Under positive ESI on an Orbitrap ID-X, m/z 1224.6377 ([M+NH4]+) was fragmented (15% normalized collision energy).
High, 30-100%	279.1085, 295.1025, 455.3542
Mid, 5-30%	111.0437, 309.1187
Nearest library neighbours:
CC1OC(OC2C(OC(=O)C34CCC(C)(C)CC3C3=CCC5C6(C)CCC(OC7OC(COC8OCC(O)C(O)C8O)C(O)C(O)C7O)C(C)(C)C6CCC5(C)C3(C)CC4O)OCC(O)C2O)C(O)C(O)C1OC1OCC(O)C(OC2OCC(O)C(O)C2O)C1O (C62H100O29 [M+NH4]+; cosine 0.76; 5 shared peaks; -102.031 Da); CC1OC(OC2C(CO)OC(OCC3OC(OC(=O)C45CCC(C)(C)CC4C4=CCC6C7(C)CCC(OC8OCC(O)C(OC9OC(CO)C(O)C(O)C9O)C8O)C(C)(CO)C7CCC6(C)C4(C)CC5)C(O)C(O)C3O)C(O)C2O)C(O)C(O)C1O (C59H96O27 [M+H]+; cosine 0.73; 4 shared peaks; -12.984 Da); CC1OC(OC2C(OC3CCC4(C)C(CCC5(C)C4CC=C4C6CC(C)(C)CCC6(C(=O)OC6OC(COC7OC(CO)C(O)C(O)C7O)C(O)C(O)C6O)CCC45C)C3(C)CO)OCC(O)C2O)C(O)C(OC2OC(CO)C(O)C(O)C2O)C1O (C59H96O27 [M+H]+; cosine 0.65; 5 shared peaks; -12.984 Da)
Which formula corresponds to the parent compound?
C58H94O26
Which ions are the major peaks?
455.3542 C30H47O3+; 111.0437 C6H7O2+
What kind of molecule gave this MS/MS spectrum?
Lipids and lipid-like molecules > Prenol lipids > Triterpenoids
Enter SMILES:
CC(C)=CC1CC(C)(O)C2C3CCC4C5(C)CCC(OC6OCC(O)C(OC7OC(COC8OC(CO)C(O)C(O)C8O)C(O)C(O)C7OC7OCC(O)C(O)C7O)C6OC6OC(C)C(O)C(O)C6O)C(C)(C)C5CCC4(C)C34COC2(C4)O1
What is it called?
Jujuboside A
Most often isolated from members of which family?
Rhamnaceae
